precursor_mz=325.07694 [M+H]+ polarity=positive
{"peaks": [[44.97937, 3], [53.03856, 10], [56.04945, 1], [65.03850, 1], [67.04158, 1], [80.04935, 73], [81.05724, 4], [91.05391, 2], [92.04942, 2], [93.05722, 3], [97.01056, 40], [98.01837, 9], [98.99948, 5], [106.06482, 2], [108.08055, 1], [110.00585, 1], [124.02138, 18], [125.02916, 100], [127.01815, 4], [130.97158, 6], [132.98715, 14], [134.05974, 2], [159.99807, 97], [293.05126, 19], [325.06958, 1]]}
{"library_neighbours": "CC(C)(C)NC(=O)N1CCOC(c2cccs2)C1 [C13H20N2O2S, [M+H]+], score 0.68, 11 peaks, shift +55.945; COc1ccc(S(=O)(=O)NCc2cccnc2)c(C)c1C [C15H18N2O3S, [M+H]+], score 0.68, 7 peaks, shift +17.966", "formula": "C15H17ClN2O2S", "fragments": "293.05126 C14H14ClN2OS+; 159.99807 C6H7ClNS+; 132.98715 C5H6ClS+; 130.97158 C5H4ClS+; 125.02916 C6H7NS+; 124.02138 C6H6NS+; 98.01837 C5H6S+; 97.01056 C5H5S+", "smiles": "COC(CNC(=O)Nc1ccccc1C)c1ccc(Cl)s1", "instrument": "Orbitrap ID-X, MSn scans merged into one pseudo-MS2", "collision_energy": "merged NCE 20/30/40/60"}
